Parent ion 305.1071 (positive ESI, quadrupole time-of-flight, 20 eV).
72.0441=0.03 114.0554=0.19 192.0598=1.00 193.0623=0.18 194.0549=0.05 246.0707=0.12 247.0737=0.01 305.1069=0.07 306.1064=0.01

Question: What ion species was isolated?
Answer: [M+H]+
Question: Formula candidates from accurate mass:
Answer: C14H13F5N2 (-0.2 ppm), C15H22Cl2O2 (+0.5 ppm), C9H19F2N2O5P (-0.5 ppm), C14H16N4O2S (+1.4 ppm); 51 CHNOPSFCl formulas within 10 ppm
Question: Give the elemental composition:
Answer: C14H16N4O2S
Question: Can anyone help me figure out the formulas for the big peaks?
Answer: 246.0707 C12H12N3OS+, 192.0598 C9H10N3S+, 114.0554 C5H8NO2+
Question: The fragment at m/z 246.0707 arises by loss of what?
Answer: C2H5NO
Question: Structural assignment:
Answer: CC(=O)NCCC(=O)Nc1nnc(Cc2ccccc2)s1
